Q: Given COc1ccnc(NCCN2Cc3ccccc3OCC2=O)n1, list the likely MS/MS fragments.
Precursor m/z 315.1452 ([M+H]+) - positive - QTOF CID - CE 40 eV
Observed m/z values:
strong (>30%): 190.087 [C11H12NO2+] 119.050 [C8H7O+]
medium (5-30%): 297.135 [C16H17N4O2+] 152.083 [C7H10N3O+] 160.076 [C10H10NO+] 147.045 [C9H7O2+] 162.092 [C10H12NO+] 268.108 [C15H14N3O2+] 91.054 [C7H7+] 172.076 [C11H10NO+] 188.071 [C11H10NO2+]
weak (<5%): 173.083 [C9H9N4+]
